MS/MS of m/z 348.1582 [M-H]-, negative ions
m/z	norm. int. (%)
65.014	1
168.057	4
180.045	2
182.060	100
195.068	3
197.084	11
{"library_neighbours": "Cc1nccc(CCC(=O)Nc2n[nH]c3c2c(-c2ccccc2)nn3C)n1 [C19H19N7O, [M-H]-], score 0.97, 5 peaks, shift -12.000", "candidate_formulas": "C18H19N7O (+1.1 ppm), C17H24ClN5O (-4.2 ppm), C15H25F2N3O2S (+5.5 ppm); 51 CHNOPSFCl formulas within 10 ppm", "formula": "C18H19N7O", "precursor_ion": "C18H18N7O-", "rdbe": "13", "groups": "amide, benzene ring, imidazole, pyrazole", "smiles": "c12[nH]nc(NC(=O)CCc3cncn3C)c1c(-c1ccccc1)nn2C", "instrument": "Bruker timsTOF Pro 2", "collision_energy": "60 eV", "ccs": "191.1"}
